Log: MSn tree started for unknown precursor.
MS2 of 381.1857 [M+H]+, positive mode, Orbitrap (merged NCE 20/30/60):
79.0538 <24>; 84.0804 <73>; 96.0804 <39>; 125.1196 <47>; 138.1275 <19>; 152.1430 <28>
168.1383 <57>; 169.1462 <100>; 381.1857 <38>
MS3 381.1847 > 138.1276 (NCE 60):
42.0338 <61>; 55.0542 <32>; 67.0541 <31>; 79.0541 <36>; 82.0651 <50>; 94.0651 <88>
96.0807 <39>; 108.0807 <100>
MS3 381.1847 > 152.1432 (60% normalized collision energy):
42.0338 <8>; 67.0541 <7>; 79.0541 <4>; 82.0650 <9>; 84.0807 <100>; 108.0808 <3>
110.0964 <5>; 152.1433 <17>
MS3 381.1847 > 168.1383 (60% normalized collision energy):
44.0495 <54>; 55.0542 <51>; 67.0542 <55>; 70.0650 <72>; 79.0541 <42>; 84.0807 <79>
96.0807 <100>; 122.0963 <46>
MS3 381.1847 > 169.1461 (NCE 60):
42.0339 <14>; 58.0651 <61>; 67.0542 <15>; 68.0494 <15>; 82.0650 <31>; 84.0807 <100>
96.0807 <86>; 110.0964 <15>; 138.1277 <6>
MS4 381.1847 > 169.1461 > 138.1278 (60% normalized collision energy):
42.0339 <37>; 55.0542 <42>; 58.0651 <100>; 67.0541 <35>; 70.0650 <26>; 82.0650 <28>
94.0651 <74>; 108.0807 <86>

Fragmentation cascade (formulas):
C19H29N2O4S+ -(C10H13NO4S)-> C9H16N+
C19H29N2O4S+ -(C9H11NO4S)-> C10H18N+
C19H29N2O4S+ -(C9H11NO3S)-> C10H18NO+
C19H29N2O4S+ -(C9H10NO3S)-> C10H19NO+ -(CH3O)-> C9H16N+
Give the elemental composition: C19H28N2O4S
What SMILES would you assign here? CC(=O)Nc1cc(S(=O)(=O)N2CCCC(CC3CCOC3)C2)ccc1C
